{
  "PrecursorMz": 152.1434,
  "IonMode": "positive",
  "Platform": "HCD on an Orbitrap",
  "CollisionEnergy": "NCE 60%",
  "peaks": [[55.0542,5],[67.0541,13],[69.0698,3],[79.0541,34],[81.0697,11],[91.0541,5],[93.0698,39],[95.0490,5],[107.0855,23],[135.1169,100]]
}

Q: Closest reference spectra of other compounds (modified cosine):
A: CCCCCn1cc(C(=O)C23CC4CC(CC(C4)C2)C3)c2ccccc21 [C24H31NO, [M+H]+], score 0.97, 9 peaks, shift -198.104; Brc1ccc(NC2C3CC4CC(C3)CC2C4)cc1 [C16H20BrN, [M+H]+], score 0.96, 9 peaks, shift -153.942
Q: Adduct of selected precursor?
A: [M+H]+
Q: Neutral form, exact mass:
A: 151.1361
Q: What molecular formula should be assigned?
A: C10H17N
Q: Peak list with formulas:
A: 135.1169 C10H15+; 93.0698 C7H9+; 79.0541 C6H7+
Q: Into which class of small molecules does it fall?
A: Amines
Q: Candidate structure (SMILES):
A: NC12CC3CC(CC(C3)C1)C2
Q: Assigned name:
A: amantadine
